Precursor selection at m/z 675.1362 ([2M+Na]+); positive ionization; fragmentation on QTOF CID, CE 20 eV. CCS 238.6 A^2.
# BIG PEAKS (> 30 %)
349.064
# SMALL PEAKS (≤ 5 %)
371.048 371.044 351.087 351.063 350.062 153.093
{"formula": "C14H15FN2O4S", "precursor_ion": "C28H30F2N4NaO8S2+", "groups": "carboxylic acid; nitrile; sulfonamide; benzene ring; piperidine; aryl fluoride", "smiles": "N#Cc1cc(F)ccc1CS(=O)(=O)N1CCCCC1C(=O)O", "name": "1-[(2-cyano-4-fluorophenyl)methanesulfonyl]piperidine-2-carboxylic acid"}
